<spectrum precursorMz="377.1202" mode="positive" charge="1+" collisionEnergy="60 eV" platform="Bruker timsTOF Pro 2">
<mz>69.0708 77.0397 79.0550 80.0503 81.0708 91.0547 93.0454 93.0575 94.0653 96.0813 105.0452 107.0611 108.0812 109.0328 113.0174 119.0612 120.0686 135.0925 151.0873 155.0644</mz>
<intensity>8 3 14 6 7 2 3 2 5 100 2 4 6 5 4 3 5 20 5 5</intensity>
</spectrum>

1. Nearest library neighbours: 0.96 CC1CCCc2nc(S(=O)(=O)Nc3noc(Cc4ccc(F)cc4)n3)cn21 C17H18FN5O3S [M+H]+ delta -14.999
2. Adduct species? [M+H]+
3. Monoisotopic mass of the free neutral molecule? 376.1118
4. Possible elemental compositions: C13H16ClF3N8 (-2.5 ppm), C16H17FN6O2S (+3.1 ppm), C11H24N2O10S (-6.0 ppm), C15H25ClN4OS2 (-7.7 ppm), C15H16F4N4O3 (-7.8 ppm); 131 CHNOPSFCl formulas within 10 ppm
5. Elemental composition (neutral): C16H17FN6O2S
6. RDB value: 11
7. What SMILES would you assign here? CC1CCCc2nc(S(=O)(=O)Nc3ncn(-c4ccc(F)cc4)n3)cn21
